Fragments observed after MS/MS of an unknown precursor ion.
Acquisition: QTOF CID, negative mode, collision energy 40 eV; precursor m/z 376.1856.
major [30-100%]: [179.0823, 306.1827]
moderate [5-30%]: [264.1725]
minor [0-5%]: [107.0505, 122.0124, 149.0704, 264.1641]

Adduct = [M-H]-
Formula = C17H26F3N3O3
Smiles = CC(C)Cn1[nH]c(CC(=O)N2CCC(C(C)(O)C(F)(F)F)CC2)cc1=O
